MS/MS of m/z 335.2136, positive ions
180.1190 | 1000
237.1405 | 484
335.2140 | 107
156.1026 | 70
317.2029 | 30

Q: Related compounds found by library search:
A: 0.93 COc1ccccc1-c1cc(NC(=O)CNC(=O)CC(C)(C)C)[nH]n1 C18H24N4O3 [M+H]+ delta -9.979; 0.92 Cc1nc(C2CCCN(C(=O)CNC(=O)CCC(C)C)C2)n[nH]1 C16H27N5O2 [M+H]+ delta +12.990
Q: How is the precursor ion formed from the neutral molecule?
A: [M+H]+
Q: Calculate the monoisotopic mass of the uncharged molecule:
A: 334.2057
Q: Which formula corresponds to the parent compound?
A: C19H27FN2O2
Q: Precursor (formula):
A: C19H28FN2O2+
Q: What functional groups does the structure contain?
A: amide; benzene ring; pyrrolidine; aryl fluoride
Q: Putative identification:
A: N-(2-{2-[(4-fluorophenyl)methyl]pyrrolidin-1-yl}-2-oxoethyl)-3,3-dimethylbutanamide
Q: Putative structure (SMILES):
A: CC(C)(C)CC(=O)NCC(=O)N1CCCC1Cc1ccc(F)cc1
Q: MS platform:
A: Bruker timsTOF Pro 2
Q: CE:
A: 20 eV
Q: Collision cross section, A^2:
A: 176.1
